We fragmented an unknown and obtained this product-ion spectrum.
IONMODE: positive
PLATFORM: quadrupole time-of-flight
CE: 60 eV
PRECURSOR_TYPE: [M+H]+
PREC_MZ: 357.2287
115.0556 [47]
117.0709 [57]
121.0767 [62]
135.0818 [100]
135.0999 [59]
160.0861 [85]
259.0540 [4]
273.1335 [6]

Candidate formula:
C20H28N4O2
Contained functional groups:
lactam, alcohol, secondary amine, benzene ring, pyrazole
Give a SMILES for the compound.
OCc1cccc(C(C)NCC2CCC(=O)N(C)C2c2cnn(C)c2)c1
